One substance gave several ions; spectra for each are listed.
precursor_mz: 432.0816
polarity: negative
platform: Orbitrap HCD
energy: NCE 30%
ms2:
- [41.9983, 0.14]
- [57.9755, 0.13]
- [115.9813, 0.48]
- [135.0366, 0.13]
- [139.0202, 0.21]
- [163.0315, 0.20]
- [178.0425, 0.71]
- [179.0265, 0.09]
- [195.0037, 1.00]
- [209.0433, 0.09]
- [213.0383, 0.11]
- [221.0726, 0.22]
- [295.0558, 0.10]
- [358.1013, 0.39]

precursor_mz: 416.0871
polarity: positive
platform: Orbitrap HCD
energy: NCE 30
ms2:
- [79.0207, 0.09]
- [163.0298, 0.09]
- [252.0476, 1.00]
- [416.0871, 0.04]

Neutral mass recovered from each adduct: 433.0889 from 432.0816 as [M-H]-; 433.0904 from 416.0871 as [M+H-H2O]+.
- Based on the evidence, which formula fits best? C23H16FN3O3S
- Write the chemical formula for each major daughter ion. from the [M-H]- precursor, 195.0037 C8H4FN2OS-, 163.0315 C8H4FN2O-, 135.0366 C7H4FN2-, 57.9755 CNS-, 41.9983 CNO-
- Structure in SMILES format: c1cccc(C(=O)c2ccccc2)c1NC(=O)CSc1nnc(-c2cccc(F)c2)o1
